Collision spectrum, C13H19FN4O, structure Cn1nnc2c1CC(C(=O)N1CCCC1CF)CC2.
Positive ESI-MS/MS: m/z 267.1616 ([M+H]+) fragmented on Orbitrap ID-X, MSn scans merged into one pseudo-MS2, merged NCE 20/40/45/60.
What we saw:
m/z|intensità|assegnazione
51.023|3|C4H3+
59.029|3|C3H4F+
65.038|3|C5H5+
66.046|8|
67.054|13|C5H7+
79.054|3|
84.080|3|C5H10N+
87.060|2|C5H8F+
93.057|30|
95.049|4|C6H7O+
106.065|9|C7H8N+
108.080|75|C7H10N+
110.071|2|C5H8N3+
130.066|6|C6H9FNO+
136.087|28|C7H10N3+
267.162|100|C13H20FN4O+
